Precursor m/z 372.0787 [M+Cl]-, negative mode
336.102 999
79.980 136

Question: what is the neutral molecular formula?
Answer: C15H19N3O4S
Question: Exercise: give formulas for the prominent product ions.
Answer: 336.102 C15H18N3O4S-; 79.980 H2NO2S-
Question: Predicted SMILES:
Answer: c1cc(C(=O)NC2CC2)ccc1C(=O)N1CCC(S(N)(=O)=O)C1
Question: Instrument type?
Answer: Orbitrap ID-X
Question: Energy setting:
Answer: 20% (normalized)
